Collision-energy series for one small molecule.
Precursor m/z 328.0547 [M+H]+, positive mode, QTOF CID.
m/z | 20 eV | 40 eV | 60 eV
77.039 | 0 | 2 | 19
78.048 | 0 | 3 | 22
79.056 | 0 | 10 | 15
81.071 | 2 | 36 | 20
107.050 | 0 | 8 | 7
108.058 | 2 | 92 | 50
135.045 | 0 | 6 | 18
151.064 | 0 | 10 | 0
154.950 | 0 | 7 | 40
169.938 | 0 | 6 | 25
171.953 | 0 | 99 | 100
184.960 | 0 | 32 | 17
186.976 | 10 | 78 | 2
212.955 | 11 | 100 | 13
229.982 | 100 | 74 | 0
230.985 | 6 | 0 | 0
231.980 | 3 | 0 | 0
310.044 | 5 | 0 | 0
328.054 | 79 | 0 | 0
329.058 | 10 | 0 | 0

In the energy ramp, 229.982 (C8H9BrNO2+) starts as the base peak and 171.953 (C6H5BrO+) ends as it.
{"formula": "C14H18BrNO3", "smiles": "COc1ccc(Br)c(C(=O)NC2CCC(O)CC2)c1"}
